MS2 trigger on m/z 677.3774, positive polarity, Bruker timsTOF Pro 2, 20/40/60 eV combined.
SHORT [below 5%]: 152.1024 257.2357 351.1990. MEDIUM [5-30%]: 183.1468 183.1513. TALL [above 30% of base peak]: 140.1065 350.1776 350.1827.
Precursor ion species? [2M+Na]+. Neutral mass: 327.1947. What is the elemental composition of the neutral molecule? C19H25N3O2. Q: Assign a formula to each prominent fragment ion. 140.1065 C8H14NO+. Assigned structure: CNC(=O)CCC1CCCCN1Cc1cc(-c2ccccc2)on1.
